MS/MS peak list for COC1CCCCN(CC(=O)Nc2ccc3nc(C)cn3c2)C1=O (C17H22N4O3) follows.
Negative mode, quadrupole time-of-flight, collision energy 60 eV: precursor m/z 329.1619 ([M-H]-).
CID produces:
119.061 (rel. int. 3) = C7H7N2-, 132.057 (rel. int. 4) = C7H6N3-, 144.056 (rel. int. 2) = C8H6N3-, 145.064 (rel. int. 5), 146.073 (rel. int. 100) = C8H8N3-, 172.052 (rel. int. 8) = C9H6N3O-, 186.068 (rel. int. 4) = C10H8N3O-, 203.093 (rel. int. 2) = C10H11N4O-
CCS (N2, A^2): 187.1
